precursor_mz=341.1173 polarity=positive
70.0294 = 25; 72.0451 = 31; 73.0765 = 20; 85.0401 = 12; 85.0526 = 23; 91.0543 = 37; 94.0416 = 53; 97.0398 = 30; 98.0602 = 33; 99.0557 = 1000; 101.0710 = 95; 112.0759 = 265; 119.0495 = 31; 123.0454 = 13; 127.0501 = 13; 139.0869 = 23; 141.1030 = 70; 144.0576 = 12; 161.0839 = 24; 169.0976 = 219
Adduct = [M+H]+
Candidate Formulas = C15H20N2O5S (+2.1 ppm), C11H19F2N4O4P (-3.5 ppm), C19H12N6O (+8.1 ppm); 83 CHNOPSFCl formulas within 10 ppm
Formula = C15H20N2O5S
Precursor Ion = C15H21N2O5S+
Groups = amide; lactam; sulfone; benzene ring; piperazine
Smiles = CS(=O)(=O)c1ccc(OCCCC(=O)N2CCNC(=O)C2)cc1
Instrument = Bruker timsTOF Pro 2
Collision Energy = 60 eV
Ccs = 162.8
